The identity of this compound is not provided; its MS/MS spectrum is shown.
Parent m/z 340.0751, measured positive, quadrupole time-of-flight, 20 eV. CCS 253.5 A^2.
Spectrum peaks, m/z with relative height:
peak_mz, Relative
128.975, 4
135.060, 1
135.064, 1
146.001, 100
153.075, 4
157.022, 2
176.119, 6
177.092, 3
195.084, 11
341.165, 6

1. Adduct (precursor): [M+H]+
2. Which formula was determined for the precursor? C16H16ClFNO4+
3. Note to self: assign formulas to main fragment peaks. 146.001 C5H5ClNO2+
4. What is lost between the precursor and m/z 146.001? C11H11FO2
5. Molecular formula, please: C16H15ClFNO4
6. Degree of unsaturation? 9
7. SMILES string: c1(C(=O)NC(C)(CC(=O)OC)c2ccc(F)cc2)ccoc1Cl
8. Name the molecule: methyl 3-[(2-chlorofuran-3-yl)formamido]-3-(4-fluorophenyl)butanoate
